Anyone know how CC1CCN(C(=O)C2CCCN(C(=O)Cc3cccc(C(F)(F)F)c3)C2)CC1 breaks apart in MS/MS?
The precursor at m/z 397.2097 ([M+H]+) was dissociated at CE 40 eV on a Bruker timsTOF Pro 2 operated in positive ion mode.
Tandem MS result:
+++ (30-100%): 84.081 [C5H10N+] 100.112 [C6H14N+] 112.076 [C6H10NO+] 270.111 [C14H15F3NO+] | ++ (5-30%): 159.042 [C8H6F3+] 211.182 [C12H23N2O+] 298.106 [C15H15F3NO2+] 377.205 [C21H27F2N2O2+] 379.201 [C21H26F3N2O+] 397.211 [C21H28F3N2O2+] | + (0-5%): 112.113 [C7H14N+] 182.155 [C11H20NO+] 254.115 [C14H15F3N+] 268.132 [C17H18NO2+]
CCS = 187.4
